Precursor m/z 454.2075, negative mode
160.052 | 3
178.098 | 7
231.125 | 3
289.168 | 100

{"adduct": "[M+HCOO]-", "candidate_formulas": "C14H31N7O5S (-3.5 ppm), C22H27N5O3 (-5.1 ppm), C20H32N3O4P (-9.2 ppm); 66 CHNOPSFCl formulas within 10 ppm", "formula": "C22H27N5O3", "smiles": "O=C(Nc1ccc(N2CCOCC2)nc1)C1CCN(C(=O)Nc2ccccc2)CC1", "instrument": "Bruker timsTOF Pro 2", "collision_energy": "stepped 20/40/60 eV", "ccs": "221.6"}
